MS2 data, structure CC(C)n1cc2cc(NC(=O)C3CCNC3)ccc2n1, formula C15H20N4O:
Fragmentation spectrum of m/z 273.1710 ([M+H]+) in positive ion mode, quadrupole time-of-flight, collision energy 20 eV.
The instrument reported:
big peaks (over 30%):
176.1188 [C10H14N3+]; 188.1190 [C11H14N3+]; 273.1716 [C15H21N4O+]
mid-size peaks (5 to 30%):
98.0608 [C5H8NO+]; 244.1458 [C14H18N3O+]; 255.1614 [C15H19N4+]
small peaks (up to 5%):
134.0722 [C7H8N3+]; 213.1148 [C12H13N4+]
CCS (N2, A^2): 175.2
